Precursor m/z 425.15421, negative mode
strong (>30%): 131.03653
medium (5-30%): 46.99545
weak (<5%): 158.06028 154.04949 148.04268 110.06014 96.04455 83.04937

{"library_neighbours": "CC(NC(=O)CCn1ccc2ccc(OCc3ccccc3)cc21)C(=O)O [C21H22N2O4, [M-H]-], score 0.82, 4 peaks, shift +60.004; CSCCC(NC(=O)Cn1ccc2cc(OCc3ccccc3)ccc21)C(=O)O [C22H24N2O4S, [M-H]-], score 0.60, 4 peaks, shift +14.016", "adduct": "[M-H]-", "formula": "C23H26N2O4S", "fragments": "46.99545 CH3S-", "smiles": "CSCCC(NC(=O)CCn1ccc2ccc(OCc3ccccc3)cc21)C(=O)O", "instrument": "Orbitrap ID-X", "collision_energy": "60% (normalized)"}
